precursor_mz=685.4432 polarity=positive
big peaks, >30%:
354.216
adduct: [2M+Na]+
formula: C19H29N3O2
fragments: 354.216 C19H29N3NaO2+
instrument: Bruker timsTOF Pro 2
collision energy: 20/40/60 eV combined
ccs: 257.6
